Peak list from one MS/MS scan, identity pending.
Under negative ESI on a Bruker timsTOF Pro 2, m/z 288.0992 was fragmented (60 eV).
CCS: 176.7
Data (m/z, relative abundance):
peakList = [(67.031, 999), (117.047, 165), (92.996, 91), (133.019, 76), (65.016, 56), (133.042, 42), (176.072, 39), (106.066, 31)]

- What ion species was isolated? [M-H]-
- Molecular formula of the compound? C14H15N3O4
- Resolved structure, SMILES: O=C(O)c1cnn(C2CCCN(C(=O)c3ccco3)C2)c1
